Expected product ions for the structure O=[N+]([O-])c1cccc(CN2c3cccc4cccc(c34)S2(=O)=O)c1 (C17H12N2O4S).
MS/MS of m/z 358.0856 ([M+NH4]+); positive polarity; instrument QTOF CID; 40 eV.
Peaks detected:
(78.0447,37)
(78.0481,21)
(89.0391,101)
(90.0464,366)
(136.0402,999)
(205.0202,66)
(231.1030,47)
(277.1028,24)
CCS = 181.8
